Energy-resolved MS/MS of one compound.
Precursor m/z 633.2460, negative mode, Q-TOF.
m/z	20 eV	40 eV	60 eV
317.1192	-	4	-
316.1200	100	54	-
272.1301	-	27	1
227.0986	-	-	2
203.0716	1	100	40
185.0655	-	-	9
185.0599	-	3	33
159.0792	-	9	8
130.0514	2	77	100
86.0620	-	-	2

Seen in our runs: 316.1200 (C17H18NO5-) tops the low-energy scan, 130.0514 (C5H8NO3-) tops the high-energy scan.
- What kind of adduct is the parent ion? [2M-H]-
- Neutral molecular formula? C17H19NO5
- SMILES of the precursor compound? C1CN(C(=O)Cc2coc3cc(C)c(C)cc23)C(C(=O)O)CO1
